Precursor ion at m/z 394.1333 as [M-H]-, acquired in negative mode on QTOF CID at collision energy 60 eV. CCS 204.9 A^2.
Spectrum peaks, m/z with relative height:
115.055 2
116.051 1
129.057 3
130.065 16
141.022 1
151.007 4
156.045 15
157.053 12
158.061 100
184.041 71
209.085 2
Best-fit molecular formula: C22H22ClN3O2. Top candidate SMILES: O=C(Cc1cc2ccccc2[nH]c1=O)Nc1cc(Cl)ccc1N1CCCCC1.
